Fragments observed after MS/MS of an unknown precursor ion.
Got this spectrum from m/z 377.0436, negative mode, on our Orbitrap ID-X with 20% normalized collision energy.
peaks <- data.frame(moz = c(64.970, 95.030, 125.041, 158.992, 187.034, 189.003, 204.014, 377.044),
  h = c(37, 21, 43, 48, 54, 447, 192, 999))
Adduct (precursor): [M-H]-
m/z 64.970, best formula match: HO2S-
Which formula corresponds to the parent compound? C17H15FN2O3S2
What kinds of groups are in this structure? methoxy; sulfonamide; benzene ring; pyridine; thiophene; aryl fluoride
Structure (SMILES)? c1(-c2ccsc2)ncccc1CNS(=O)(=O)c1cc(F)ccc1OC
